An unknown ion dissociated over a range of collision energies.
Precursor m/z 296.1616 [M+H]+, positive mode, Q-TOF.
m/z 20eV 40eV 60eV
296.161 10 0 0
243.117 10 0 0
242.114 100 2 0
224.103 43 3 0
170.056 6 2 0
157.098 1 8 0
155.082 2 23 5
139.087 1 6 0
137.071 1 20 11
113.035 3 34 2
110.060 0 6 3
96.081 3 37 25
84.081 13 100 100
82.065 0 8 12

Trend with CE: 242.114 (C10H16N3O4+) dominant early, 84.081 (C5H10N+) dominant late.
fragments: 242.114 C10H16N3O4+, 224.103 C10H14N3O3+, 113.035 C4H5N2O2+, 96.081 C6H10N+, 84.081 C5H10N+, 82.065 C5H8N+
formula: C14H21N3O4
smiles: Cc1nn(CC(=O)N2CCCC(OC3CCC3)C2)c(=O)o1
